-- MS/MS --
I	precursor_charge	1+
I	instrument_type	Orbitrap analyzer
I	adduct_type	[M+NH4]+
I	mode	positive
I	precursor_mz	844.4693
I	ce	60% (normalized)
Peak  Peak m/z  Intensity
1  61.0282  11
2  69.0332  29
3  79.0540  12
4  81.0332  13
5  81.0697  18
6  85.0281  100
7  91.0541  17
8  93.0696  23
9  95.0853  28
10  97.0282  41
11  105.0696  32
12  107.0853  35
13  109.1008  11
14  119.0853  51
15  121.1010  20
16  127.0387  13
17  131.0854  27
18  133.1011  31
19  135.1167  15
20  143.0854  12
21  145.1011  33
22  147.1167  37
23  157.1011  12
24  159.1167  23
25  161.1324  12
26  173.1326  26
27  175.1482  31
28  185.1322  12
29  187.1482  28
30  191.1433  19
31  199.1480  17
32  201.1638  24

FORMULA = C42H66O16
FRAGMENTS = 175.1482 C13H19+, 147.1167 C11H15+, 145.1011 C11H13+, 119.0853 C9H11+, 107.0853 C8H11+, 105.0696 C8H9+, 97.0282 C5H5O2+, 85.0281 C4H5O2+
RDBE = 10
GROUPS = carboxylic acid; ester; alcohol; glycoside
SMILES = CC1CCC2(C(=O)OC3OC(COC4OC(CO)C(O)C(O)C4O)C(O)C(O)C3O)CCC3(C)C(=CCC4C5(C)CCC(O)C(C)(C(=O)O)C5CCC43C)C2C1(C)O
